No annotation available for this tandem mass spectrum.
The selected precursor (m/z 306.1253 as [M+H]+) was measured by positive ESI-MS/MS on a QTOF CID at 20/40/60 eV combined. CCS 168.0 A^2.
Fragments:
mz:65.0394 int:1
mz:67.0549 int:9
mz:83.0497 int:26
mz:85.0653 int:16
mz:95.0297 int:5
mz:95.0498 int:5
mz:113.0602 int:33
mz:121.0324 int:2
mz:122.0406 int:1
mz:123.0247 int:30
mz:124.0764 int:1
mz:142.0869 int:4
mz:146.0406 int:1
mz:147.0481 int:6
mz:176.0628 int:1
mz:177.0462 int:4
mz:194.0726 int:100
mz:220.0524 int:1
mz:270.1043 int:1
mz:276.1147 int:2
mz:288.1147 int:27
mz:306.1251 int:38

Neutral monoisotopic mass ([M+H]+): 306.1253 - 1.0073 = 305.1180 Da
Formula: C15H16FN3O3, +1.5 ppm, RDBE 9 (one of 41 candidates at 10 ppm).
What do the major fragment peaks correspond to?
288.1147 C15H15FN3O2+, loss of water (H2O)
194.0726 C9H9FN3O+, loss of C6H8O2
177.0462 C9H6FN2O+, loss of C6H11NO2
142.0869 C7H12NO2+, loss of C8H5FN2O
113.0602 C6H9O2+, loss of C9H8FN3O
95.0297 C6H4F+, loss of C9H13N3O3
85.0653 C5H9O+, loss of C10H8FN3O2
83.0497 C5H7O+, loss of C10H10FN3O2
67.0549 C5H7+, loss of C10H10FN3O3
Rough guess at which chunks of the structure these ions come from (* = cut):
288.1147 *CC(CC(*)C)C(=O)NCc1noc(-c2ccccc2F)n1
194.0726 *NCc1noc(-c2ccccc2F)n1
177.0462 *Cc1noc(-c2ccccc2F)n1
142.0869 *CNC(=O)C1COC(C)C1
Confirmed: CC1CC(C(=O)NCc2noc(-c3ccccc3F)n2)CO1 (C15H16FN3O3).
